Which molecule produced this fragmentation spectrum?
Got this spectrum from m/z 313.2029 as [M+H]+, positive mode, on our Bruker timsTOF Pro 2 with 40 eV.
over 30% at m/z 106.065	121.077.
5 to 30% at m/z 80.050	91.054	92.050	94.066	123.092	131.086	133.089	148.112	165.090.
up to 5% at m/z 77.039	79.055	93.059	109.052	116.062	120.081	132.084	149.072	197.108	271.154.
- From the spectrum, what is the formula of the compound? C18H24N4O
- Give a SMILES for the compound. CC(C)Nc1cccc(CNC(=O)N(C)Cc2ccncc2)c1
